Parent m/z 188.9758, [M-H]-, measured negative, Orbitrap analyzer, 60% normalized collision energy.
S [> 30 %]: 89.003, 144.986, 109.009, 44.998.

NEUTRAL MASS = 189.9833
PRECURSOR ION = C7H3ClFO3-
FRAGMENTS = 144.986 C6H3ClFO-; 109.009 C6H2FO-; 89.003 C6HO-; 44.998 CHO2-
NEUTRAL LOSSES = CO2 (carbon dioxide) to 144.986
FORMULA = C7H4ClFO3
RDBE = 5
GROUPS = carboxylic acid, phenol, benzene ring, aryl fluoride, aryl chloride
SMILES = O=C(O)c1cc(F)c(O)c(Cl)c1
NAME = 3-chloro-5-fluoro-4-hydroxybenzoic acid
